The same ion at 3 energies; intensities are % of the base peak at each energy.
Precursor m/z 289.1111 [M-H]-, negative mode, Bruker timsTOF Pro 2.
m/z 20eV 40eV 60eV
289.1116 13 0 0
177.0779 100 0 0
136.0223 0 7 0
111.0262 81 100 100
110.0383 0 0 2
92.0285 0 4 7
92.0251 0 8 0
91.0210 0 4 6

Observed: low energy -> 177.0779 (C8H9N4O-) base peak; high energy -> 111.0262 (C6H4FO-) base peak.
Note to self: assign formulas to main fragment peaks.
177.0779 C8H9N4O-; 111.0262 C6H4FO-
Determine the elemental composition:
C14H15FN4O2
Predicted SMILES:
CCNC(=O)CNc1nccc(Oc2ccc(F)cc2)n1
